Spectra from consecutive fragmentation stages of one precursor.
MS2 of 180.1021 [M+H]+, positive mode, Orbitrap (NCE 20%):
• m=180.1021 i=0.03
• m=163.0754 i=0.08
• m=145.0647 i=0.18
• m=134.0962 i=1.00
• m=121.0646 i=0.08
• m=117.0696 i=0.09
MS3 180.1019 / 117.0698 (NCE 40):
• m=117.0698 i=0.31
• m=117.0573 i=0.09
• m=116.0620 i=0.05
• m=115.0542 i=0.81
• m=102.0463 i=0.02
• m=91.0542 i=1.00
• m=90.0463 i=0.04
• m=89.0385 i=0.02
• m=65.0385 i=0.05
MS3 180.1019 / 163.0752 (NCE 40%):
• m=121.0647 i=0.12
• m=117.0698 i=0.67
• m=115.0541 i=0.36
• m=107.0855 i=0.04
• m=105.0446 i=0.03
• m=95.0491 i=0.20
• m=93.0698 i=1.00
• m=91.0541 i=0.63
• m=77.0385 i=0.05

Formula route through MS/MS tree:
C10H14NO2+, minus CH5NO2 gives C9H9+
C10H14NO2+, minus H3N gives C10H11O2+
FORMULA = C10H13NO2
SMILES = C(c1ccc(C)cc1)C(N)C(=O)O
